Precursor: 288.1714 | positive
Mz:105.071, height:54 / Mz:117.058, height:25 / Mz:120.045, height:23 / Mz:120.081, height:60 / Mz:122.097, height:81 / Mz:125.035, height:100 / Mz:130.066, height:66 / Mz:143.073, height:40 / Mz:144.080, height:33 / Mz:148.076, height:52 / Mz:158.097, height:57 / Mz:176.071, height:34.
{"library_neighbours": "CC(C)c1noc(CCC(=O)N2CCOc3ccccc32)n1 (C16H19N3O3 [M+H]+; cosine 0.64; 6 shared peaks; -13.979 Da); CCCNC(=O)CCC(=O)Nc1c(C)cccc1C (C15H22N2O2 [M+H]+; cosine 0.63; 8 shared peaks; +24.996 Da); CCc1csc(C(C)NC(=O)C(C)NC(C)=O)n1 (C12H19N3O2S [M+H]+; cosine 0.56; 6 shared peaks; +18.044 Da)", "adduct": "[M+H]+", "neutral_mass": "287.1634", "formula": "C16H21N3O2", "smiles": "C(Cc1nc(C(C)C)no1)C(=O)Nc1ccccc1CC", "instrument": "Bruker timsTOF Pro 2", "collision_energy": "40 eV", "ccs": "171.9"}
